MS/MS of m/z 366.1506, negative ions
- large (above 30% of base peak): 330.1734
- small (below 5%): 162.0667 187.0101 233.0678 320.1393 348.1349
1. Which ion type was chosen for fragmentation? [M+Cl]-
2. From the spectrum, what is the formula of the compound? C17H22FN5O
3. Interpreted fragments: 330.1734 C17H21FN5O-
4. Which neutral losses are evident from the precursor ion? ClH (hydrogen chloride) to 330.1734
5. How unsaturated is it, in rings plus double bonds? 9
6. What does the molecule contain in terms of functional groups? amide; tertiary amine; benzene ring; pyrrolidine; aryl fluoride
7. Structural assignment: Cc1nc(C2CCN(CC(=O)NCc3ccc(C)c(F)c3)C2)n[nH]1
8. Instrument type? Orbitrap ID-X
9. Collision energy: NCE 20
